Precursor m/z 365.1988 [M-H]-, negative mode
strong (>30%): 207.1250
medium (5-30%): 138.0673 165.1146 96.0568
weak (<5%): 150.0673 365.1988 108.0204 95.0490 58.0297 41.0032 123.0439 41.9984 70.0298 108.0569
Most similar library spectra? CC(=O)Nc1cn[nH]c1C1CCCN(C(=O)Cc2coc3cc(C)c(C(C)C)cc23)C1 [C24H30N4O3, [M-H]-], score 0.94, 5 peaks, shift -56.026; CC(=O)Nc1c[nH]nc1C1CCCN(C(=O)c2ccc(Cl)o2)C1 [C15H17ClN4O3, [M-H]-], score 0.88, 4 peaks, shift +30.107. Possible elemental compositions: C21H26N4O2 (+1.4 ppm), C18H27FN4O3 (-1.8 ppm), C21H34OS2 (+2.6 ppm), C18H30ClF3N2 (+3.0 ppm); 21 CHNOPSFCl formulas within 5 ppm. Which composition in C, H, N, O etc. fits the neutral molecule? C21H26N4O2. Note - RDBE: 11. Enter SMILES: CC(=O)Nc1cn[nH]c1C1CCCN(C(=O)C2CCCc3ccccc32)C1. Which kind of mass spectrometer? Orbitrap ID-X, MSn scans merged into one pseudo-MS2. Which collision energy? stepped or merged NCE 20/30/40/60.
